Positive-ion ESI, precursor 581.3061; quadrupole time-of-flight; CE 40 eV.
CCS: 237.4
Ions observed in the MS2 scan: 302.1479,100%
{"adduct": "[2M+Na]+", "formula": "C14H21N3O3"}
